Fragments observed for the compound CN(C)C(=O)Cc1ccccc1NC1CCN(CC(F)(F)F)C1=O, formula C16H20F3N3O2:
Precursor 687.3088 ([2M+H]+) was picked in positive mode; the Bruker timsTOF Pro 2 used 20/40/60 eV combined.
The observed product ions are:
160.079: 7; 299.100: 22 (C14H14F3N2O2+); 344.158: 100 (C16H21F3N3O2+)
